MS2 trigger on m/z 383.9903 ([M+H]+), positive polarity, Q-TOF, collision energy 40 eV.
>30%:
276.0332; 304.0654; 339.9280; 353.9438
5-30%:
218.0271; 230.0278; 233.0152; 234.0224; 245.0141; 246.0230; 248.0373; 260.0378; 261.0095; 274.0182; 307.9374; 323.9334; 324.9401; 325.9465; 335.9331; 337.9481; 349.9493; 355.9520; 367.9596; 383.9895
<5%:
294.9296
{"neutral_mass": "382.9827", "precursor_ion": "C15H15BrNO4S+", "fragments": "353.9438 C13H9BrNO4S+; 339.9280 C12H7BrNO4S+; 304.0654 C15H14NO4S+; 276.0332 C13H10NO4S+; 246.0230 C12H8NO3S+", "neutral_losses": "BrH (hydrogen bromide) to 304.0654", "formula": "C15H14BrNO4S", "rdbe": "9", "groups": "carboxylic acid, methoxy, benzene ring, thiazole, aryl bromide", "smiles": "CCOc1cc(C=Cc2ncc(C(=O)O)s2)cc(Br)c1OC"}
